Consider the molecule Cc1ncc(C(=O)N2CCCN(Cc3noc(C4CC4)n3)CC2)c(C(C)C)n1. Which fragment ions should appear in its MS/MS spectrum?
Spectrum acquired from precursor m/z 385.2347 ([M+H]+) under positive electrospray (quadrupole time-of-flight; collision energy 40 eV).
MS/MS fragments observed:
+++, over 30%: m/z 163.0876 [C9H11N2O+], 232.1453 [C13H18N3O+]
++, 5 to 30%: m/z 145.0767 [C9H9N2+], 220.1454 [C12H18N3O+]
+, up to 5%: m/z 135.0925 [C8H11N2+], 275.1880 [C15H23N4O+]
